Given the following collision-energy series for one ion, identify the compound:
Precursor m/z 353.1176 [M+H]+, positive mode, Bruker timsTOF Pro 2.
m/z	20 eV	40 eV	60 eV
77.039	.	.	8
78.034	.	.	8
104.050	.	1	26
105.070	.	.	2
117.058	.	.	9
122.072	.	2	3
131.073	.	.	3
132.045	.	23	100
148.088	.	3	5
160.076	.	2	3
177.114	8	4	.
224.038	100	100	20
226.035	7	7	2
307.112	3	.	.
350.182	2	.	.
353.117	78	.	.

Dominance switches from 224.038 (C10H10NO3S+) to 132.045 (C8H6NO+) across the collision energy range.
Fragment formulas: 224.038 C10H10NO3S+; 132.045 C8H6NO+; 104.050 C7H6N+
So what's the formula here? C16H20N2O5S
SMILES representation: CC1(C(=O)O)CCN(C(=O)c2ccc(N3CCCS3(=O)=O)cc2)C1
